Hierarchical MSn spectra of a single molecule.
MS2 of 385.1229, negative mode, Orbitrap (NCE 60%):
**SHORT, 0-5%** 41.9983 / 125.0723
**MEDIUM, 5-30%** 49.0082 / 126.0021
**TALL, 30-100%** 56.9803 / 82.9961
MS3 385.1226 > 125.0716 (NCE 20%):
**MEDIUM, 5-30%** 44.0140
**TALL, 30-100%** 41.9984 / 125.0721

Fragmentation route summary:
C20H21N2O4S- -(C14H12O3S)-> C6H9N2O-
{"adduct": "[M-H]-", "formula": "C20H22N2O4S", "name": "5-{[1-(3-phenylpropanoyl)piperidin-4-yl]carbamoyl}thiophene-2-carboxylic acid", "smiles": "C1CN(C(=O)CCc2ccccc2)CCC1NC(=O)c1ccc(C(=O)O)s1"}
